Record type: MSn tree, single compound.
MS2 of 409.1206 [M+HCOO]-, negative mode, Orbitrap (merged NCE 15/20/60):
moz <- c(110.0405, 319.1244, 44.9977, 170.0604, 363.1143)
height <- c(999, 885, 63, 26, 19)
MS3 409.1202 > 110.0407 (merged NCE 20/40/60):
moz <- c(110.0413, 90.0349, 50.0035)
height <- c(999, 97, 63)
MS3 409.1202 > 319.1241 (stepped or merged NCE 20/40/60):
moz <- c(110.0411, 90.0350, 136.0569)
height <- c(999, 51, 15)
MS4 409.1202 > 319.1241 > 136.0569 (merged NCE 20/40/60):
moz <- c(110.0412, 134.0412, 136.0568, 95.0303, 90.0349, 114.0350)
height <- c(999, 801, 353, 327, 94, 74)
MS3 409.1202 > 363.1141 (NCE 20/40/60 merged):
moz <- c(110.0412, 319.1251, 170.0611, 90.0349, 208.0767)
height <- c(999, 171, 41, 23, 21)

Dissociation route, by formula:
C22H18FN2O5- -(C16H13NO5)-> C6H5FN-
C22H18FN2O5- -(C2H2O4)-> C20H16FN2O- -(C12H9NO)-> C8H7FN-
C22H18FN2O5- -(CH2O2)-> C21H16FN2O3-
1. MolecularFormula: C21H17FN2O3
2. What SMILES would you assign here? O=C(NCC1CN(c2ccc(F)cc2)C(=O)O1)c1cccc2ccccc12
